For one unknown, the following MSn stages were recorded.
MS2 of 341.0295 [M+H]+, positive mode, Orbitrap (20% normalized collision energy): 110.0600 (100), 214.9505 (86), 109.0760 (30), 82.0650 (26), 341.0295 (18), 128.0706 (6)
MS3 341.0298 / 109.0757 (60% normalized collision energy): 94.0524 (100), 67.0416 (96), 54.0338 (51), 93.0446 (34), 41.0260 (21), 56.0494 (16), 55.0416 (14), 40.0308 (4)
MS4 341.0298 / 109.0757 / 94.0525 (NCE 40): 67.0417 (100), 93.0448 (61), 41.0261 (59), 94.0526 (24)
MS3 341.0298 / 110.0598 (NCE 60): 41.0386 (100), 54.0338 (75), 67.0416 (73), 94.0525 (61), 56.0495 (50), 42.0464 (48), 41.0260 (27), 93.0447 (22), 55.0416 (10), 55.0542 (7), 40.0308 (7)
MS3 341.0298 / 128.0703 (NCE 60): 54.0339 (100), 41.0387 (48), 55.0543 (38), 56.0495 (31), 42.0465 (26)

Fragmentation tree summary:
C14H15BrFN2O2+, minus C8H6BrFO2 gives C6H9N2+, minus CH3 gives C5H6N2+
C14H15BrFN2O2+, minus C8H7BrFNO gives C6H8NO+
formula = C14H14BrFN2O2
smiles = CCc1nc(CNC(=O)c2cc(F)cc(Br)c2C)co1
